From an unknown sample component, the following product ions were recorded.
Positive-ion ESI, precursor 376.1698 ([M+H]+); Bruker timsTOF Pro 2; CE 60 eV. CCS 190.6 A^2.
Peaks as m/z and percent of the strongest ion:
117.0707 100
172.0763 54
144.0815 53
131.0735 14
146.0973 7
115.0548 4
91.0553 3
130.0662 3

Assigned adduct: [M+H]+. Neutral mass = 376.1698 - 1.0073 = 375.1625 Da.
Accurate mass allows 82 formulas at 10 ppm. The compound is C19H25N3O3S (+2.3 ppm, 9 rings plus double bonds).
Product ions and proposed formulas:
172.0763 C11H10NO+, loss of C8H16N2O2S
146.0973 C10H12N+, loss of C9H14N2O3S
144.0815 C10H10N+, loss of C9H16N2O3S
131.0735 C9H9N+, loss of C10H17N2O3S
130.0662 C9H8N+, loss of C10H18N2O3S
115.0548 C9H7+, loss of C10H19N3O3S
Matched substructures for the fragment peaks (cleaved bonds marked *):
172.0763 *C(=O)c1cc2c(C)c(C)ccc2[nH]1
146.0973 *c1cc2c(C)c(C)ccc2[nH]1
144.0815 *c1cc2c(C)c(C)ccc2[nH]1
Hence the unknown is Cc1ccc2[nH]c(C(=O)NC3CCCN(S(=O)(=O)C4CC4)C3)cc2c1C, corresponding to C19H25N3O3S.
